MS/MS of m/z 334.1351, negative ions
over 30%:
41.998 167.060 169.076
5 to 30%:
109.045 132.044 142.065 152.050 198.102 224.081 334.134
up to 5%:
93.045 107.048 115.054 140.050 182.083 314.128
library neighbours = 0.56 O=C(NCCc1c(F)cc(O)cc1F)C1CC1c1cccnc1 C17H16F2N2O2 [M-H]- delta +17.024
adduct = [M-H]-
neutral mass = 335.1434
candidate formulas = C15H18F5N3 (+0.9 ppm), C16H27Cl2NO2 (+1.5 ppm), C12H19F6N3O (-2.6 ppm), C20H18FN3O (-3.0 ppm); 23 CHNOPSFCl formulas within 5 ppm
formula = C20H18FN3O
fragments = 198.102 C12H12N3-, 169.076 C11H9N2-, 167.060 C11H7N2-, 109.045 C7H6F-, 41.998 CNO-
groups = amide; benzene ring; imidazole; aryl fluoride
smiles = c1nc2c([nH]1)CCN(C(=O)Cc1ccccc1F)C2c1ccccc1
name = 2-(2-FLUOROPHENYL)-1-{4-PHENYL-1H,4H,5H,6H,7H-IMIDAZO[4,5-C]PYRIDIN-5-YL}ETHAN-1-ONE
instrument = Orbitrap ID-X
collision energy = NCE 20/30/60 merged
